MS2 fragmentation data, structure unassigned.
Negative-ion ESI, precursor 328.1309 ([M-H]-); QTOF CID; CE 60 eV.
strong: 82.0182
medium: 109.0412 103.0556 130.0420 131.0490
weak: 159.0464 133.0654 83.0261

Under [M-H]-, neutral M equals 328.1309 + 1.0073 = 329.1382 Da.
Entry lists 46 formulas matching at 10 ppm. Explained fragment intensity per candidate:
C10H19N9O2S -0.2 ppm, 100%
C14H20FN3O5 -1.6 ppm, 100%
C17H19N3O4 +1.9 ppm, 100%
C15H24NO5P -3.1 ppm, 100%
Candidate C17H19N3O4 preferred (+1.9 ppm, RDBE 10); candidates such as C10H19N9O2S achieve the same coverage only with more heteroatom kinds.
Key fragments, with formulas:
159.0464 C10H7O2-, loss of C7H11N3O2
131.0490 C9H7O-, loss of C8H11N3O3
109.0412 C5H5N2O-, loss of C12H13NO3
103.0556 C8H7-, loss of C9H11N3O4
82.0182 C3H2N2O-, loss of C14H16NO3
Fragment-to-structure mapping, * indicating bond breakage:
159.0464 *C(=O)Cc1ccc2c(c1)COC2
131.0490 *Cc1ccc2c(c1)COC2
109.0412 *CC(*)Oc1cn[nH]c1
82.0182 *Oc1cn[nH]c1
Spectrum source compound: O=C(Cc1ccc2c(c1)COC2)NC1COCC1Oc1cn[nH]c1, C17H19N3O4.
